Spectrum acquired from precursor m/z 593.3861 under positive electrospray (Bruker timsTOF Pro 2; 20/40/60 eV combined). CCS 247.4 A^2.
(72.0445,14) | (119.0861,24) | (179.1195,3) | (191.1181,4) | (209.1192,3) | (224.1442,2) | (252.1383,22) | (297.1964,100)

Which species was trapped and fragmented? [2M+H]+
Formula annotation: C19H24N2O
2D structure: Cc1ccc(CCNc2cc(C(=O)N(C)C)ccc2C)cc1
